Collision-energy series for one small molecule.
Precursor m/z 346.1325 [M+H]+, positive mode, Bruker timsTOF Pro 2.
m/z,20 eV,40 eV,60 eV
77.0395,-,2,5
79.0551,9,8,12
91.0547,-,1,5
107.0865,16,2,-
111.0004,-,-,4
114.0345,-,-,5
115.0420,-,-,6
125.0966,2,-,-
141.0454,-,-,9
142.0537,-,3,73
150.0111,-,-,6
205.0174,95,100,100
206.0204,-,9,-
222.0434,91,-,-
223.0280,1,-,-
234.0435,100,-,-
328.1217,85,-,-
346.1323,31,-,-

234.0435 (C11H9ClN3O+) is most intense at low collision energy but is overtaken by 205.0174 (C10H6ClN2O+) at high collision energy.
Top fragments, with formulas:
328.1217 C18H19ClN3O+; 234.0435 C11H9ClN3O+; 222.0434 C10H9ClN3O+; 205.0174 C10H6ClN2O+; 107.0865 C8H11+; 79.0551 C6H7+
Elemental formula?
C18H20ClN3O2
Candidate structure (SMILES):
C1CN(C(=O)c2ccn(-c3ccc(Cl)cc3)n2)C2(CCCC2)C1O
